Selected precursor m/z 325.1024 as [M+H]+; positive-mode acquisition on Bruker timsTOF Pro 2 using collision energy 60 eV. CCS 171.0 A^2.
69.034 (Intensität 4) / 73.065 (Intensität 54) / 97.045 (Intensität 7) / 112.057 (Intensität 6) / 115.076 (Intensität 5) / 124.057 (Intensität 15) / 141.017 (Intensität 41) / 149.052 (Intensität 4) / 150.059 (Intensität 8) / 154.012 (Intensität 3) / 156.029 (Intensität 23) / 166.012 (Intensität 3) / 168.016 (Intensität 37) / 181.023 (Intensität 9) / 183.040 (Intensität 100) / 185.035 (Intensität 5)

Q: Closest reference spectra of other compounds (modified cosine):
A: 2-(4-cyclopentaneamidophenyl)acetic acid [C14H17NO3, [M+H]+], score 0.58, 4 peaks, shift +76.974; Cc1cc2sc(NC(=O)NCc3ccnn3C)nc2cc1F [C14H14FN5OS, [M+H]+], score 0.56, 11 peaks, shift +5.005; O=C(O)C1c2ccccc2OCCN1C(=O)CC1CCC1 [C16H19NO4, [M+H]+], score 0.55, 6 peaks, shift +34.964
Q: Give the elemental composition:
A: C15H17FN2O3S
Q: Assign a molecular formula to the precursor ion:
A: C15H18FN2O3S+
Q: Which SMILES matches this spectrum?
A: COC(=O)CC(C)CC(=O)Nc1nc2c(C)c(F)ccc2s1
